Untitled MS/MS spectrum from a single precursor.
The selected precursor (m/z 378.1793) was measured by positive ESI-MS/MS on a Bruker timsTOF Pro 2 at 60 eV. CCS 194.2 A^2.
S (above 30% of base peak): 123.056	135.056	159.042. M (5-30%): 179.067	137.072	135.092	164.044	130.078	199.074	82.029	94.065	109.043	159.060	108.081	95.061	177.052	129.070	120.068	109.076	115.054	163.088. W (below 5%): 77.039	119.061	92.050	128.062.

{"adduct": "[M+H]+", "formula": "C20H22F3N3O", "groups": "amide; benzene ring; pyrrolidine; pyrazole; trifluoromethyl", "smiles": "Cn1cc(C(=O)N2CCC(c3ccc(C(F)(F)F)cc3)C2)c(C2CCC2)n1"}
